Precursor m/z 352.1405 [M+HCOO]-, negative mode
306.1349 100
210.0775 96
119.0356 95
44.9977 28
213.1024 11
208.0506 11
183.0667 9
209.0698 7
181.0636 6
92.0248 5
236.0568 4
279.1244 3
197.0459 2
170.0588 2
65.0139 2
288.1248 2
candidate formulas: C12H17F4N5 (+0.9 ppm), C9H21N7O3S (-1.2 ppm), C14H23F2NO2S (+1.8 ppm), C17H17N5O (-3.3 ppm), C11H22ClN5O3 (+3.8 ppm); 11 CHNOPSFCl formulas within 5 ppm
formula: C17H17N5O
fragments: 306.1349 C17H16N5O-; 210.0775 C11H8N5-; 119.0356 C5H3N4-
smiles: O=C(Nc1cccc(-c2ccc3nncn3n2)c1)C1CCCC1
instrument: Orbitrap ID-X
collision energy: NCE 60
